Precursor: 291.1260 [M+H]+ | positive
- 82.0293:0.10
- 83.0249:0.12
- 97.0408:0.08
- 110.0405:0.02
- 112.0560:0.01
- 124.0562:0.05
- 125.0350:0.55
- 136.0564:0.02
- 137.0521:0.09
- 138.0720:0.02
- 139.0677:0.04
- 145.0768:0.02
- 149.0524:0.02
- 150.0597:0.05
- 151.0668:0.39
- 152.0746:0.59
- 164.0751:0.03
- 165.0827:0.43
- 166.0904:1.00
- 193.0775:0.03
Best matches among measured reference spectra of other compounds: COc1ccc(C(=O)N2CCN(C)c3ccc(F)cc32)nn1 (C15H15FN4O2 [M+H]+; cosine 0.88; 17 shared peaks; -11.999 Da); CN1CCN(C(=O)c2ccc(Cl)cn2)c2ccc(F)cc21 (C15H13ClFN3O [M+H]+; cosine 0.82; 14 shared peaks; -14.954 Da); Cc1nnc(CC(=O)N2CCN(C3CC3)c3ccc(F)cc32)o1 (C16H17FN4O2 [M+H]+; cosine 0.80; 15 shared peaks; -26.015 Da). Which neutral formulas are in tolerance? C13H22O5S (-0.2 ppm), C14H15FN4O2 (+2.8 ppm), C12H20FN2O3P (-2.9 ppm); 30 CHNOPSFCl formulas within 10 ppm. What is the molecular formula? C14H15FN4O2. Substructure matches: amide, aniline nitrogen, benzene ring, aryl fluoride. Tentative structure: Cc1nnc(CC(=O)N2CCN(C)c3cc(F)ccc32)o1. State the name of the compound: 1-(6-fluoro-4-methyl-1,2,3,4-tetrahydroquinoxalin-1-yl)-2-(5-methyl-1,3,4-oxadiazol-2-yl)ethan-1-one. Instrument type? Bruker timsTOF Pro 2. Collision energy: 40 eV. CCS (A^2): 160.7.
